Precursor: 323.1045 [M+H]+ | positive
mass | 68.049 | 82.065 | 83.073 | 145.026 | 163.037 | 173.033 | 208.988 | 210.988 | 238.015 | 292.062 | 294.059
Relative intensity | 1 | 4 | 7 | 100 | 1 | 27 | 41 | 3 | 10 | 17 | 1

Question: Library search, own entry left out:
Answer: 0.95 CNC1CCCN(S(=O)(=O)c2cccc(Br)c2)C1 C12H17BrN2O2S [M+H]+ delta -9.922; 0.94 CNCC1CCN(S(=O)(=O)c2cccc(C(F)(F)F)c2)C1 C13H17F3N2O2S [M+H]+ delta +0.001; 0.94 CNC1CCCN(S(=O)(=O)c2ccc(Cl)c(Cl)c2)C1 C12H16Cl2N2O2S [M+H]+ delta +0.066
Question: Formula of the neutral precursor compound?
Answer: C13H17F3N2O2S
Question: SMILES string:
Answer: CNC1CCCN(S(=O)(=O)c2cccc(C(F)(F)F)c2)C1
Question: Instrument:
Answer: Bruker timsTOF Pro 2
Question: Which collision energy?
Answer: 40 eV
Question: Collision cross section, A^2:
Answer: 169.7
